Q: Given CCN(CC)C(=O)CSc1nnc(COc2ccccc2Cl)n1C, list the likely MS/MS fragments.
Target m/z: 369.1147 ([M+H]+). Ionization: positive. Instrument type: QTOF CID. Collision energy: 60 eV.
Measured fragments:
LARGE [30-100%]: [140.0287, 141.0362, 169.0313]
MEDIUM [5-30%]: [72.0818, 86.0610, 86.0973, 97.0647, 100.0762, 111.0563, 115.0210, 118.0689, 129.0362]
SMALL [0-5%]: [72.0451, 99.0018, 100.0095, 108.0567]
CCS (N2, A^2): 187.0
